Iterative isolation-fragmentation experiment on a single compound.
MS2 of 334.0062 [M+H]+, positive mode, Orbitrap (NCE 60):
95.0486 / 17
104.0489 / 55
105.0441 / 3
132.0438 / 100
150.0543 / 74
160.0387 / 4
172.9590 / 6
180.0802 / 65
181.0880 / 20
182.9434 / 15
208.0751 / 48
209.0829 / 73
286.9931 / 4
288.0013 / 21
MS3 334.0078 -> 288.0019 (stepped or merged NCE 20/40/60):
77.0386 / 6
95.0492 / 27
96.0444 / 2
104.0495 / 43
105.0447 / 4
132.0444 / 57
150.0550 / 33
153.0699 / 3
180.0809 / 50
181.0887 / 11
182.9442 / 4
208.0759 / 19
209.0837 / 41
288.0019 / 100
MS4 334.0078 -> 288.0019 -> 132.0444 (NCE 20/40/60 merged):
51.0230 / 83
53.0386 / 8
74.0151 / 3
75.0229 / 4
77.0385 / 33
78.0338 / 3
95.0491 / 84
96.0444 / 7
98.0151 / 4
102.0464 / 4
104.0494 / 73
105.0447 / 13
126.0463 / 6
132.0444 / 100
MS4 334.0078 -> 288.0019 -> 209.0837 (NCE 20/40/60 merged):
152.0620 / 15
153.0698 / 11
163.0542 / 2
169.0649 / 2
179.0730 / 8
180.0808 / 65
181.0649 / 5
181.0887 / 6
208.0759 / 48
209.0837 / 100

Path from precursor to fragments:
C15H13BrNO3+ -(CH2O2)-> C14H11BrNO+ -(C6H5Br)-> C8H6NO+
C15H13BrNO3+ -(CH2O2)-> C14H11BrNO+ -(Br)-> C14H11NO+
1. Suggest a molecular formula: C15H12BrNO3
2. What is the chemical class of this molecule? Benzenoids > Benzene and substituted derivatives > Benzophenones
3. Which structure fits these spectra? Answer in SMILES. Nc1c(CC(=O)O)cccc1C(=O)c1ccc(Br)cc1
4. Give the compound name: Bromfenac
